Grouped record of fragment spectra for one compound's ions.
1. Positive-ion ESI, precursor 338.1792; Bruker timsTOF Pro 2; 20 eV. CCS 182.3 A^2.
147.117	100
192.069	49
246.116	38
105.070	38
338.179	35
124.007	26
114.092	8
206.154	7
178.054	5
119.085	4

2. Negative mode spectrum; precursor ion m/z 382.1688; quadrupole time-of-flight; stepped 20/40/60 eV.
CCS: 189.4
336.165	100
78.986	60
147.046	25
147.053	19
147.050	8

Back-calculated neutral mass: 337.1719 from 338.1792 as [M+H]+; 337.1706 from 382.1688 as [M+HCOO]-.
FORMULA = C18H27NO3S
FRAGMENTS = from the [M+H]+ precursor, 246.116 C11H20NO3S+; 192.069 C7H14NO3S+; 147.117 C11H15+; 124.007 C2H6NO3S+; 114.092 C6H12NO+
SMILES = Cc1ccc(C(C)(C)CNC(=O)CS(=O)(=O)C2CCCC2)cc1
